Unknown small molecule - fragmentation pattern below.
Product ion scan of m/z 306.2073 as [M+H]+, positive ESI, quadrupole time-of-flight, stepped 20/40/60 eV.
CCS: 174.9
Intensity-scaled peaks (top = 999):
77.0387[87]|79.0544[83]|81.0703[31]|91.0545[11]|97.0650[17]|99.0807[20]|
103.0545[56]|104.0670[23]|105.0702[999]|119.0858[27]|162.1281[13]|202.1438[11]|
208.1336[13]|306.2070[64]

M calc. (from [M+H]+): 306.2073 - 1.0073 = 305.2000 Da
Note: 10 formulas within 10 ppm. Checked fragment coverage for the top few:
C11H27N7OS +0.8 ppm, 11%
C18H27NO3 +3.0 ppm, 98%
C16H24FN5 -5.1 ppm, 94%
C12H28N5O2P +6.4 ppm, 11%
C11H24FN7O2 +8.1 ppm, 12%
m/z 208.1336 fits C18H27NO3 (as C12H18NO2+) and rules out C16H24FN5.
Best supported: C18H27NO3, mass error +3.0 ppm, RDBE 6.
MS2 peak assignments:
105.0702 C8H9+, loss of C10H19NO3
103.0545 C8H7+, loss of C10H21NO3
81.0703 C6H9+, loss of C12H19NO3
79.0544 C6H7+, loss of C12H21NO3
77.0387 C6H5+, loss of C12H23NO3; phenyl
Portions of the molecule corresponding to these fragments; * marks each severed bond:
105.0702 *Cc1ccccc1C
103.0545 *Cc1ccccc1C
79.0544 *c1ccccc1*
77.0387 *c1ccccc1*
Solution: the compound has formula C18H27NO3 and SMILES O=C(C(C)OCC1CCCCO1)N(C)Cc1ccccc1C.
